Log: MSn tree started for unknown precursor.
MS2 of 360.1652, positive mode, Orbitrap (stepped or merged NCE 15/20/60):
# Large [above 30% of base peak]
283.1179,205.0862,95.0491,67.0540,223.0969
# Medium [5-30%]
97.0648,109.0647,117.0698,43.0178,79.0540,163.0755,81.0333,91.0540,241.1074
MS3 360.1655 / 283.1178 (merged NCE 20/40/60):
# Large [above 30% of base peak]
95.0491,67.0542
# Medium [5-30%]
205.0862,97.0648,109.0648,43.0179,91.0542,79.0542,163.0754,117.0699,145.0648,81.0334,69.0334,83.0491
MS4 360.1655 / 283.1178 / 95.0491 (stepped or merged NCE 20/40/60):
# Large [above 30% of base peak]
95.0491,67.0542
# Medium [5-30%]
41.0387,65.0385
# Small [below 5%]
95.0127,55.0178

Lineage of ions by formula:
C16H26NO8+, minus C2H7NO2 gives C14H19O6+, minus C8H12O5 gives C6H7O+
1. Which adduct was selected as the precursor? [M+NH4]+
2. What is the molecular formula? C16H22O8
3. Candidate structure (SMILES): CC(=O)OC(C)C(C=CC(O)C(O)C1CC=CC(=O)O1)OC(C)=O
4. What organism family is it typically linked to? Lamiaceae
